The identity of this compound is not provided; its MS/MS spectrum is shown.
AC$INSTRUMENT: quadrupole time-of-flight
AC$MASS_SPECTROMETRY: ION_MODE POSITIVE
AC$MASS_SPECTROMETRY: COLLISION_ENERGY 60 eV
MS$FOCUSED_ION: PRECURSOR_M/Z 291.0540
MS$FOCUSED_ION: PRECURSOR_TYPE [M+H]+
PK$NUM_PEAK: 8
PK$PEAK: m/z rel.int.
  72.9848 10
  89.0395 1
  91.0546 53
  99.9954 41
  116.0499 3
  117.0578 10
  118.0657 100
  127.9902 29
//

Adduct [M+H]+ -> M = 291.0540 - 1.0073 = 290.0467 Da
formula_candidates=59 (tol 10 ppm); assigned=C14H11ClN2O3; error=+3.1 ppm; rdbe=10
Formulas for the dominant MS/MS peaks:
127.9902 C5H3ClNO+, loss of C9H9NO2
118.0657 C8H8N+, loss of C6H4ClNO3
117.0578 C8H7N+, loss of C6H5ClNO3
99.9954 C4H3ClN+, loss of C10H9NO3
91.0546 C7H7+, loss of C7H5ClN2O3; benzyl/tropylium
Output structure O=C(O)C1CN(C(=O)c2cc(Cl)c[nH]2)c2ccccc21, formula C14H11ClN2O3.
